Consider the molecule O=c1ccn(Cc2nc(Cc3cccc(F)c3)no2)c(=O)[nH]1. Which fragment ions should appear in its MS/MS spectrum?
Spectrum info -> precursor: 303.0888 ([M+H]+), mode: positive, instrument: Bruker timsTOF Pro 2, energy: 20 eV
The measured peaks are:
303.089(26) "C14H12FN4O3+"
260.083(26)
191.062(4) "C10H8FN2O+"
177.045(4)
163.068(4) "C9H8FN2+"
153.030(49)
151.067(100) "C8H8FN2+"
136.058(6)
125.035(92) "C5H5N2O2+"
124.057(5)
109.045(72) "C7H6F+"
82.030(29)
